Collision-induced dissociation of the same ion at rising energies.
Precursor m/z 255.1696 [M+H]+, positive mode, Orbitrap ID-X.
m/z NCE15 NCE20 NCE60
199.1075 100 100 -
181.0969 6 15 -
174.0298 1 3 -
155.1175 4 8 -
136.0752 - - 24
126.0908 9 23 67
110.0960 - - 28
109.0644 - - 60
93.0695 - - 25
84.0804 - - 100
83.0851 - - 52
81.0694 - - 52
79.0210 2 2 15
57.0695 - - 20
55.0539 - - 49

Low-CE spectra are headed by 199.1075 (C9H15N2O3+); high-CE spectra are headed by 84.0804 (C5H10N+).
fragments	199.1075 C9H15N2O3+, 181.0969 C9H13N2O2+, 136.0752 C8H10NO+, 126.0908 C7H12NO+, 110.0960 C7H12N+, 109.0644 C7H9O+, 93.0695 C7H9+, 84.0804 C5H10N+
formula	C13H22N2O3
smiles	CC(C)(C)OC(=O)N1CCC2(CCC(=O)N2)CC1
